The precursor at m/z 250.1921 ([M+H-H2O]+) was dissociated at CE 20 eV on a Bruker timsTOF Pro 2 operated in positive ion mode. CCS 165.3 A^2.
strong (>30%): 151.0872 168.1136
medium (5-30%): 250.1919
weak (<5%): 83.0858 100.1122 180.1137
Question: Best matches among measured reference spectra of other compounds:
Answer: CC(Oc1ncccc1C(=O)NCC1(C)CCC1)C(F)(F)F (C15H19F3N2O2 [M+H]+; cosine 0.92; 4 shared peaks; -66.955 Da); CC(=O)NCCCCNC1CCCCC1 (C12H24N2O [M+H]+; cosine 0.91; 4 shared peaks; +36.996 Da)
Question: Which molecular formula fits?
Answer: C14H25N3O2
Question: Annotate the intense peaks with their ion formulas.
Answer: 168.1136 C8H14N3O+, 151.0872 C8H11N2O+
Question: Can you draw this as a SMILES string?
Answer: CCCC(C)(O)CNC(=O)c1cc(CC(C)C)n[nH]1
Question: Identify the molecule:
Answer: N-(2-hydroxy-2-methylpentyl)-3-(2-methylpropyl)-1H-pyrazole-5-carboxamide
